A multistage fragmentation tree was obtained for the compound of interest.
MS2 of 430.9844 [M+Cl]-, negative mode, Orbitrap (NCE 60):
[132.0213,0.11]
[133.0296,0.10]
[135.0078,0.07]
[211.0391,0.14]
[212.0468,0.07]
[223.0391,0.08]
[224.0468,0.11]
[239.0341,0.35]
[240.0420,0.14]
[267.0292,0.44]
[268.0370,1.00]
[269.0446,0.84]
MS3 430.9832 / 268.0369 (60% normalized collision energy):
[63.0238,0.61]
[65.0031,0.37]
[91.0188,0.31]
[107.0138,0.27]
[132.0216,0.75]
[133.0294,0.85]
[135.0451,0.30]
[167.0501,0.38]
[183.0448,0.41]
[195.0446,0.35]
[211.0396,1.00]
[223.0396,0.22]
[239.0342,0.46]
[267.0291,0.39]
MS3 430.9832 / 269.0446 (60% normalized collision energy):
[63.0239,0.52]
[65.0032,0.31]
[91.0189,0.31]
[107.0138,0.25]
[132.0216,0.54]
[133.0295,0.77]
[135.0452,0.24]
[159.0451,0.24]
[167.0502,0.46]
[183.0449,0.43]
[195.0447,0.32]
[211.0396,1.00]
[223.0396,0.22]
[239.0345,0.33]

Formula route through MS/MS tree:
C12H19Cl4O8-, minus C3H6Cl3O gives C9H13ClO7-
C12H19Cl4O8-, minus C3H5Cl3O gives C9H14ClO7-
formula	C12H19Cl3O8
class	Carbohydrates and carbohydrate conjugates
smiles	OCC1OC(OC2(CCl)OC(CCl)C(O)C2O)C(O)C(O)C1Cl
name	Trichlorogalactosucrose
